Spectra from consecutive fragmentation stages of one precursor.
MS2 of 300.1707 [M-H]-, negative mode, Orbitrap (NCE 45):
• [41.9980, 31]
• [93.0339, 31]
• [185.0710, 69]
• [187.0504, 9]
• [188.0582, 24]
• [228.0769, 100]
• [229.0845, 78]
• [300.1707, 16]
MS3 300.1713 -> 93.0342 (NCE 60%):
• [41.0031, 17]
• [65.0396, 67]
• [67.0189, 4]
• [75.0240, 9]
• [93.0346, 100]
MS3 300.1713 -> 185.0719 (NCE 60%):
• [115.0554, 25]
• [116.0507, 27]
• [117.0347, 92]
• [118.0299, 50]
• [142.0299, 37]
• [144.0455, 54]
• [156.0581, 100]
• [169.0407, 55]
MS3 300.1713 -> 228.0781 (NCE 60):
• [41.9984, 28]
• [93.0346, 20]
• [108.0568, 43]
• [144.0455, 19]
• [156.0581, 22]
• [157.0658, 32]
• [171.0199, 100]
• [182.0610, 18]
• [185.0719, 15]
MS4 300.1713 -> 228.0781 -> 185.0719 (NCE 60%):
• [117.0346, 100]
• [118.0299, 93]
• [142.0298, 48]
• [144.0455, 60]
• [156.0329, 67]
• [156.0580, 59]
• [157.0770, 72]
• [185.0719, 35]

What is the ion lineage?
C17H22N3O2- -(C11H17N3O)-> C6H5O-
C17H22N3O2- -(C6H13NO)-> C11H9N2O-
C17H22N3O2- -(C5H12)-> C12H10N3O2- -(CHNO)-> C11H9N2O-
Question: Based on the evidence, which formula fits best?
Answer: C17H23N3O2
Question: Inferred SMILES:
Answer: CCCCCOc1ccc(C(=O)Nc2cc(C)nn2C)cc1
